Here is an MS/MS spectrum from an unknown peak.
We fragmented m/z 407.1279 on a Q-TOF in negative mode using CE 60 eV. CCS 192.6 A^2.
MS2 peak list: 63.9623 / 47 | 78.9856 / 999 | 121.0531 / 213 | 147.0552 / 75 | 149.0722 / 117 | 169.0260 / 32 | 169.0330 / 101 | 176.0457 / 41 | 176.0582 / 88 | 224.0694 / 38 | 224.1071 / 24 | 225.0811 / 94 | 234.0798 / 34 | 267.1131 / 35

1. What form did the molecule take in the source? [M+HCOO]-
2. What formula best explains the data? C18H22N2O4S
3. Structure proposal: COc1c(C)cnc(CNC(=O)c2cc(S(C)(=O)=O)ccc2C)c1C
